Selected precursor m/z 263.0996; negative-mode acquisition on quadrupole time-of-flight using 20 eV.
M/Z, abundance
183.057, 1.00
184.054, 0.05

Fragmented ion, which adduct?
[M-H]-
Formulas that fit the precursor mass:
C14H14F2N2O (-2.1 ppm), C10H21N2O2PS (+2.8 ppm), C11H15F3N2O2 (-6.4 ppm), C12H22ClO2P (+8.6 ppm), C13H19ClF2O (-9.0 ppm); 19 CHNOPSFCl formulas within 10 ppm
Which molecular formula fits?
C14H14F2N2O
Exercise: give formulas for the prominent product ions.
183.057 C11H7N2O-
Proposed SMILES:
O=C(c1cc2ccccc2[nH]1)N(CC(F)F)C1CC1
